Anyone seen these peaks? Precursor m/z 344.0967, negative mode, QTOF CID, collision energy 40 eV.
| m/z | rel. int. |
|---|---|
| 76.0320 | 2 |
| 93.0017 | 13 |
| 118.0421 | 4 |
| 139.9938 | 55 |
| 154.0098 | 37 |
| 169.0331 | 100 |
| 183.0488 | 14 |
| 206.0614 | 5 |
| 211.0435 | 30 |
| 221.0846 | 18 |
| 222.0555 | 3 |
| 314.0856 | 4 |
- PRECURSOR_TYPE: [M-H]-
- Monoisotopic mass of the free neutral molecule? 345.1035
- Which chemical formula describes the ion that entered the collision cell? C18H18NO4S-
- Peak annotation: 169.0331 C8H9O2S-; 154.0098 C7H6O2S-; 139.9938 C6H4O2S-
- How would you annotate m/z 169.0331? C8H9O2S-
- Lost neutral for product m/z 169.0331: C10H9NO2
- Which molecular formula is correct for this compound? C18H19NO4S
- Unsaturation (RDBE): 10
- What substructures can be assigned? amide, benzene ring
- 2D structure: CCS(=O)(=O)c1ccc(C(=O)NC2(c3ccccc3)COC2)cc1
